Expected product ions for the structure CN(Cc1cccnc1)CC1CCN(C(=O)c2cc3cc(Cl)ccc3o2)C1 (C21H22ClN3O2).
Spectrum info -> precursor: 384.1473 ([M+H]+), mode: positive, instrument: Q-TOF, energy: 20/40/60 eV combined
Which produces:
  [384.1474, 100] = C21H23ClN3O2+
  [94.0658, 38] = C6H8N+
  [92.0501, 28] = C6H6N+
  [178.9902, 24] = C9H4ClO2+
  [291.0895, 10] = C15H16ClN2O2+
  [135.0925, 7] = C8H11N2+
  [260.0481, 5] = C14H11ClNO2+
  [123.0005, 4] = C7H4Cl+
  [248.0477, 4] = C13H11ClNO2+
  [262.0636, 2] = C14H13ClNO2+
